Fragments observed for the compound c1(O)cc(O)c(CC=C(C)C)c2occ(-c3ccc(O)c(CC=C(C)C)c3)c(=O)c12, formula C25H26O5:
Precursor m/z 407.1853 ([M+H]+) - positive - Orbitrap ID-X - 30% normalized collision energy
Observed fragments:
283.061 / 2 "C16H11O5+"
295.061 / 28 "C17H11O5+"
351.123 / 100 "C21H19O5+"
